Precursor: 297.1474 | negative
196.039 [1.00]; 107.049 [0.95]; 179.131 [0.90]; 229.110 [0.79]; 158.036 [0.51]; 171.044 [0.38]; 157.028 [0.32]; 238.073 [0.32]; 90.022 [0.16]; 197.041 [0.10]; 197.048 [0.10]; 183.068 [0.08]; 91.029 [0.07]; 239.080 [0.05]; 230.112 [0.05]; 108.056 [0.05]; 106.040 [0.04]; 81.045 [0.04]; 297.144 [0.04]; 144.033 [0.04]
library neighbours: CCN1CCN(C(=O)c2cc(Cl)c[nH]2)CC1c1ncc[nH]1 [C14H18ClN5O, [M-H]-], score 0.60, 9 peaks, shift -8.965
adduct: [M-H]-
formula: C15H18N6O
precursor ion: C15H17N6O-
smiles: CCN1CCN(C(=O)c2c[nH]c(C#N)c2)CC1c1ncc[nH]1
instrument: Bruker timsTOF Pro 2
collision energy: 40 eV
ccs: 172.5
